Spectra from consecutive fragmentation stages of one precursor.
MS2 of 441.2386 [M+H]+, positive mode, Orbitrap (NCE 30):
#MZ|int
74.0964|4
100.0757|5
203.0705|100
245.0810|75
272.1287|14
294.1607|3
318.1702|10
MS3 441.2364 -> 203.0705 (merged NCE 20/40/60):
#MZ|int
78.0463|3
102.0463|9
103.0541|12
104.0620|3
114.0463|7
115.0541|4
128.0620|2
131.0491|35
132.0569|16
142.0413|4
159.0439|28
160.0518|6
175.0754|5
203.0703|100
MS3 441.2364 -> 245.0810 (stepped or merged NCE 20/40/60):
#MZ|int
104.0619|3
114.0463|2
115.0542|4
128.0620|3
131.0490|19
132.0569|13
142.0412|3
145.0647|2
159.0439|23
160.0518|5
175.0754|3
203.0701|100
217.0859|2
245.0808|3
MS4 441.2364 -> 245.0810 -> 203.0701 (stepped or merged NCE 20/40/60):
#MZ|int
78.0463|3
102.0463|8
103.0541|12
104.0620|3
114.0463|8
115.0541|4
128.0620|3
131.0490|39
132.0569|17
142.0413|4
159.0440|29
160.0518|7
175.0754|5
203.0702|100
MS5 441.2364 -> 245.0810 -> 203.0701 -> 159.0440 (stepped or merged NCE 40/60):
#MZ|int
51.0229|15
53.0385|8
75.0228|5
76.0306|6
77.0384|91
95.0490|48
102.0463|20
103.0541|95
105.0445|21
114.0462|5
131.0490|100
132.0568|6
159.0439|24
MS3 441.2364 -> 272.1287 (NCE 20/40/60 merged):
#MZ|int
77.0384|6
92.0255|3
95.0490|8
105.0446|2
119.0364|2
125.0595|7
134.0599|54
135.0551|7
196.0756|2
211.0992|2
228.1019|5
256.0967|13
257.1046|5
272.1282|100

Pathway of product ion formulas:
C25H33N2O5+ -(C13H22N2O2)-> C12H11O3+
C25H33N2O5+ -(C11H20N2O)-> C14H13O4+ -(C2H2O)-> C12H11O3+ -(C2H4O)-> C10H7O2+
C25H33N2O5+ -(C9H15NO2)-> C16H18NO3+
1. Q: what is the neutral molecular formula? C25H32N2O5
2. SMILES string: CCN(CC)C(=O)C1CCC(=O)N(c2ccc(OC)cc2)C1c1ccc(OC)c(OC)c1
